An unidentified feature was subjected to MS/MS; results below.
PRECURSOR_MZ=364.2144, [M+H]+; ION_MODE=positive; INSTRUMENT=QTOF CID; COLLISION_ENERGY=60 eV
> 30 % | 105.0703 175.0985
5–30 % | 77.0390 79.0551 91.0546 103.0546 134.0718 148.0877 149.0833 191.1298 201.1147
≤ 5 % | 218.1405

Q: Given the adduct [M+H]+, what is the neutral mass? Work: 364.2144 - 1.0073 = 363.2071 Da.
Even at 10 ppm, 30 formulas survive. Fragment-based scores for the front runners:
C18H26FN5O2 +0.2 ppm, 100%
C19H30N3O2P -1.2 ppm, 100%
C21H25N5O +3.3 ppm, 100%
C20H29NO5 +7.0 ppm, 100%
Equal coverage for C21H25N5O and C20H29NO5 in the MS/MS; the formula we report is C21H25N5O (+3.3 ppm, RDBE 12).
Which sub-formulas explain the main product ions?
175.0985 C9H11N4+, loss of C12H15NO
149.0833 C7H9N4+, loss of C14H17NO
148.0877 C8H10N3+, loss of C13H16N2O
105.0703 C8H9+, loss of C13H17N5O
103.0546 C8H7+, loss of C13H19N5O
Best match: Cc1nnc(N2CCN(C(=O)CC(C)c3ccccc3)CC2)c(C#N)c1C [C21H25N5O]
